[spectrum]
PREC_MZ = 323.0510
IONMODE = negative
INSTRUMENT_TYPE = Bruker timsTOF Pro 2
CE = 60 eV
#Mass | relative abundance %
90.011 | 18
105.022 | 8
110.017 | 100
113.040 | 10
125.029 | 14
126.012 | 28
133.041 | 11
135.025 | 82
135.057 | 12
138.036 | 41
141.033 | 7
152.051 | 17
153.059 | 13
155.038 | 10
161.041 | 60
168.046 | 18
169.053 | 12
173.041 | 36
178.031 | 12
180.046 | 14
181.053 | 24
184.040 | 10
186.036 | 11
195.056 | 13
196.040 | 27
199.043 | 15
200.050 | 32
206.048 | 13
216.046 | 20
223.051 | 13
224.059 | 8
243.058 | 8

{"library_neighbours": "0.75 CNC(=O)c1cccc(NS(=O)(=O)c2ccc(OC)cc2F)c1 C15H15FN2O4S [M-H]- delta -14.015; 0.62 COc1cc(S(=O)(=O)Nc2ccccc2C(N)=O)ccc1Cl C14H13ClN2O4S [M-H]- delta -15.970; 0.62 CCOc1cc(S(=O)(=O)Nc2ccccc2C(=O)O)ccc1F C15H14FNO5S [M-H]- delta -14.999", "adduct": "[M-H]-", "neutral_mass": "324.0580", "formula": "C14H13FN2O4S", "precursor_ion": "C14H12FN2O4S-", "fragments": "135.057 C7H7N2O-; 110.017 C6H3FO-; 90.011 C6H2O-", "smiles": "COc1ccc(S(=O)(=O)Nc2cccc(C(N)=O)c2)c(F)c1"}
